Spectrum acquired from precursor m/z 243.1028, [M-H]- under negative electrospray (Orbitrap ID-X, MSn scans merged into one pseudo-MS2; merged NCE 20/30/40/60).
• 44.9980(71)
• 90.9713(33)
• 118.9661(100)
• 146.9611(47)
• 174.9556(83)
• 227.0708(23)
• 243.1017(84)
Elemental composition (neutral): C15H16O3. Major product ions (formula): 227.0708 C14H11O3-. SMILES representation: COc1cc(O)cc(CCc2cccc(O)c2)c1. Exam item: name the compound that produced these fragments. batatasin III. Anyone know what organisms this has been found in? Dendrobium amoenum, Bulbophyllum guttulatum, Bulbophyllum fuscopurpureum and others.
